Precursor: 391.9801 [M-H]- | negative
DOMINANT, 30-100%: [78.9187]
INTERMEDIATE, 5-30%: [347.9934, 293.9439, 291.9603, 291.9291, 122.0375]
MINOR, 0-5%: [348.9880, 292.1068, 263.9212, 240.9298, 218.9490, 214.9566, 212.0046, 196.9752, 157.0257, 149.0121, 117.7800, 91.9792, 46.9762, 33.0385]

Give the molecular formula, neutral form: C13H16BrNO6S
Telltale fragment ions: 78.9187 = bromide
SMILES: c1(OC)cc(S(=O)(=O)N2CCC(C(=O)O)C2)c(Br)cc1OC
Proper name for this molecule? 1-(2-bromo-4,5-dimethoxybenzenesulfonyl)pyrrolidine-3-carboxylic acid
Which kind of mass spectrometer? Bruker timsTOF Pro 2
Energy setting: 40 eV
Collision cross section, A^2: 243.0
